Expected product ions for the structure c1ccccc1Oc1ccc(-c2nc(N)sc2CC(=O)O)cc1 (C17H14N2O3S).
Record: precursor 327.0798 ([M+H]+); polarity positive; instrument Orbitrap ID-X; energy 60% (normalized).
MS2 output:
129.0574, 17%
130.0414, 22%
131.0492, 21%
146.0186, 100%
147.0264, 97%
164.0293, 12%
188.0405, 83% C10H8N2S+
189.0482, 14% C10H9N2S+
211.0579, 13%
226.0451, 27%
239.0529, 65%
268.0668, 32% C15H12N2OS+
